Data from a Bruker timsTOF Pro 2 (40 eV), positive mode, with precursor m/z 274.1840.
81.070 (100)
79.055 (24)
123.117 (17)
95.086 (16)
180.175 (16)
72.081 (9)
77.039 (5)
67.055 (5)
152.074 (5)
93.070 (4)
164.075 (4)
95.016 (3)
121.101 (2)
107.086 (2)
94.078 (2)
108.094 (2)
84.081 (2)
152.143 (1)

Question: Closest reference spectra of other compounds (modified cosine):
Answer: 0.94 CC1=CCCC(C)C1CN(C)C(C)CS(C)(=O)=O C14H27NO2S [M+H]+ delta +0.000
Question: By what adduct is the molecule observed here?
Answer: [M+H]+
Question: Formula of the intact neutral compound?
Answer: C14H27NO2S
Question: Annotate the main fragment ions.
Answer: 180.175 C12H22N+, 152.074 C5H14NO2S+, 123.117 C9H15+, 95.086 C7H11+, 81.070 C6H9+, 79.055 C6H7+, 72.081 C4H10N+, 67.055 C5H7+
Question: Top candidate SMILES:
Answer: CCN(CCS(C)(=O)=O)CC1C(C)=CCCC1C
